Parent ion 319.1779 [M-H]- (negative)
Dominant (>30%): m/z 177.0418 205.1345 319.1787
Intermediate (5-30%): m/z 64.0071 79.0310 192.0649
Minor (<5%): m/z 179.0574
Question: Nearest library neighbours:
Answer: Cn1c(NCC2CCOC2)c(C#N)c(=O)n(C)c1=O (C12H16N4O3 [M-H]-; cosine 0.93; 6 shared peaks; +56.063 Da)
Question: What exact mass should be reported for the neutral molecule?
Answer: 320.1848
Question: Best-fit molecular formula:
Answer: C16H24N4O3
Question: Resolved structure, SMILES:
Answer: Cn1c(NCC2CCOC2C(C)(C)C)c(C#N)c(=O)n(C)c1=O
Question: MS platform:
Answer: Bruker timsTOF Pro 2
Question: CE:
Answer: 40 eV
Question: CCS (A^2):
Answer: 180.8
